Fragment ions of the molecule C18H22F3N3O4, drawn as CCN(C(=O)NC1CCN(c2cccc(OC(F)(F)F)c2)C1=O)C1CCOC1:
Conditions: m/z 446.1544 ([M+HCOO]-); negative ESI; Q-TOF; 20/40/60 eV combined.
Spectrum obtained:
strong (>30%): 400.1492 [C18H21F3N3O4-]
medium (5-30%): 229.0584 285.0481
weak (<5%): 84.9924 285.0536 329.1005
Collision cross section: 204.4
